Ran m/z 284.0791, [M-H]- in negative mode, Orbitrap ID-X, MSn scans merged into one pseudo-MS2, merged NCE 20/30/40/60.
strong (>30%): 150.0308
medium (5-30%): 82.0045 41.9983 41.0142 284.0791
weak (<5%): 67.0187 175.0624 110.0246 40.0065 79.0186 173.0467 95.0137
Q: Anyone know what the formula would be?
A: C13H11N5O3
Q: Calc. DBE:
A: 11
Q: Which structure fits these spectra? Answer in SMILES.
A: O=C(NCc1ccccn1)Nc1nnc(-c2ccco2)o1
